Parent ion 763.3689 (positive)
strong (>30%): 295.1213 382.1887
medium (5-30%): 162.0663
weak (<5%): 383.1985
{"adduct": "[2M+H]+", "formula": "C20H23N5O3", "precursor_ion": "C40H47N10O6+", "fragments": "382.1887 C20H24N5O3+, 162.0663 C8H8N3O+", "smiles": "Cc1ccc(NC(=O)c2cnc(C3CC3)nc2N)cc1C(=O)N1CCOCC1", "name": "4-amino-2-cyclopropyl-N-[4-methyl-3-(morpholine-4-carbonyl)phenyl]pyrimidine-5-carboxamide", "instrument": "Bruker timsTOF Pro 2", "collision_energy": "20/40/60 eV combined", "ccs": "281.4"}
